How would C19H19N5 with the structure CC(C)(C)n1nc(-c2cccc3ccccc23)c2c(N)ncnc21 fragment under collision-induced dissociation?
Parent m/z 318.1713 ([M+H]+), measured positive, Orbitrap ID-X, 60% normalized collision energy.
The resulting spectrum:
45.045 5
190.065 34
191.060 3
193.076 8
207.092 2
216.069 5
217.076 4
218.072 15
220.087 5
235.098 14
245.082 18 C15H9N4+
262.109 100 C15H12N5+
